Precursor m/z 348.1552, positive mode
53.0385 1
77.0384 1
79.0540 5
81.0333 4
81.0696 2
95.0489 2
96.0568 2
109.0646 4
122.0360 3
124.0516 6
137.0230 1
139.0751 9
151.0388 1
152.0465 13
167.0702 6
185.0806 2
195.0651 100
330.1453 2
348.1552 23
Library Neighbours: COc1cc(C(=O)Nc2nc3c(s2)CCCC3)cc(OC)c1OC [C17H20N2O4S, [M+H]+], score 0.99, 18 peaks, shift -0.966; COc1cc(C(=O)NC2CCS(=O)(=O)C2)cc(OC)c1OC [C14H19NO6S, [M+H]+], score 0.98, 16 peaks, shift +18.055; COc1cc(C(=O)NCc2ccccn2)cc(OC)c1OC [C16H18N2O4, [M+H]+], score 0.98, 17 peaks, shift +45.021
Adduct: [M+H]+
Neutral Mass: 347.1481
Formula: C17H21N3O5
Fragments: 195.0651 C10H11O4+, 167.0702 C9H11O3+, 139.0751 C8H11O2+, 109.0646 C7H9O+
Smiles: COc1cc(C(=O)NCc2nc(=O)c(C)c(C)[nH]2)cc(OC)c1OC
Instrument: Orbitrap ID-X
Collision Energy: merged NCE 20/30/60
